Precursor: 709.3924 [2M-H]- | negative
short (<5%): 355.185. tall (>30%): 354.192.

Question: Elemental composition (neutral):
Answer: C19H25N5O2
Question: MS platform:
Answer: Bruker timsTOF Pro 2
Question: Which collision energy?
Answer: 20/40/60 eV combined
Question: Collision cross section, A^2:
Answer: 261.6
